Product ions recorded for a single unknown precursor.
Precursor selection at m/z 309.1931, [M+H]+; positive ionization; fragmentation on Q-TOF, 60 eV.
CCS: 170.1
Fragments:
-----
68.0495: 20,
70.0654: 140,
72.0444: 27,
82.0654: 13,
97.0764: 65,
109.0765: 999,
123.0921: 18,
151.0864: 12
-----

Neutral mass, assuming [M+H]+: 309.1931 - 1.0073 = 308.1858 Da.
Of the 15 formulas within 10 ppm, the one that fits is C15H24N4O3 (+3.2 ppm, RDBE 6).
Annotated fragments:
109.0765 C6H9N2+, loss of C9H16N2O3
97.0764 C5H9N2+, loss of C10H16N2O3
70.0654 C4H8N+, loss of C11H17N3O3; pyrrolinium (proline/pyrrolidine immonium)
Fragment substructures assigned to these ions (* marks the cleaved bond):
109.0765 *Cc1cnn(C)c1C
97.0764 *c1cnn(C)c1C
70.0654 *C1CCN(*)C1
The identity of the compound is n1cc(CCC(=O)N2CCC(OC(=O)N(C)C)C2)c(C)n1C, formula C15H24N4O3.
